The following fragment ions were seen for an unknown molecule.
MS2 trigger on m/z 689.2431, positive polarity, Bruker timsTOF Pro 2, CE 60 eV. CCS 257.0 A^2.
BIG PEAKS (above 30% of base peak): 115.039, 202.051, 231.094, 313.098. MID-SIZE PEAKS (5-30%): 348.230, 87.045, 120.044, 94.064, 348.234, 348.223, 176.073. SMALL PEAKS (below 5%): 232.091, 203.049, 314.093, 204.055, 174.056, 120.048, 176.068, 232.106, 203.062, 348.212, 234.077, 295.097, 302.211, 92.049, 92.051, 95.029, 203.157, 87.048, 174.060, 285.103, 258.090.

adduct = [2M+H]+
formula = C18H17FN2O4
smiles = COC(=O)CCC(=O)Nc1cccc(C(=O)Nc2cccc(F)c2)c1
